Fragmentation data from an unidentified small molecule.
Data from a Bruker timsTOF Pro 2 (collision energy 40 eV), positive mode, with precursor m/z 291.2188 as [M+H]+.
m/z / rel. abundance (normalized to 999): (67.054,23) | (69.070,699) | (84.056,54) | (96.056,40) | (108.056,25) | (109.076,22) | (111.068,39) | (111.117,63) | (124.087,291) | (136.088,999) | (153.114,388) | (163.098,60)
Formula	C16H26N4O
Smiles	CC(C)CC1(C(=O)NCCc2nncn2C2CC2)CCC1
